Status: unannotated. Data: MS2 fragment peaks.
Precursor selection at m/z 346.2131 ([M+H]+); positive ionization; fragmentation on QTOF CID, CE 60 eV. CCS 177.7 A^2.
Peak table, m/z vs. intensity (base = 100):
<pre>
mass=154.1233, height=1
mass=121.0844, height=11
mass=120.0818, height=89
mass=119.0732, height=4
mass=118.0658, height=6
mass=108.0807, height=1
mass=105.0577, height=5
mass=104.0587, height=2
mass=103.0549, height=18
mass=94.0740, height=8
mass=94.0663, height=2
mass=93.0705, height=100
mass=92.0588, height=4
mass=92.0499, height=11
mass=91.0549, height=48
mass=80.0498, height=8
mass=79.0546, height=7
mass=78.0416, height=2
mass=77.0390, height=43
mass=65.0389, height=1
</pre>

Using [M+H]+, the arithmetic 346.2131 - 1.0073 gives 345.2058 Da for M.
Accurate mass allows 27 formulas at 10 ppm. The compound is C19H27N3O3 (+1.7 ppm, 8 rings plus double bonds).
Fragment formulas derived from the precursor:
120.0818 C8H10N+, loss of C11H18N2O3
118.0658 C8H8N+, loss of C11H20N2O3
103.0549 C8H7+, loss of C11H21N3O3
93.0705 C7H9+, loss of C12H19N3O3
92.0499 C6H6N+, loss of C13H22N2O3
91.0549 C7H7+, loss of C12H21N3O3
80.0498 C5H6N+, loss of C14H22N2O3
79.0546 C6H7+, loss of C13H21N3O3
77.0390 C6H5+, loss of C13H23N3O3
Fragments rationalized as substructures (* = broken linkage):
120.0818 *c1cccc(C(C)C)n1
118.0658 *c1cccc(C(C)C)n1
The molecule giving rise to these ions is CC(C)c1cccc(C(=O)N2CCC(C3CCC(C(N)=O)O3)CC2)n1 (C19H27N3O3).
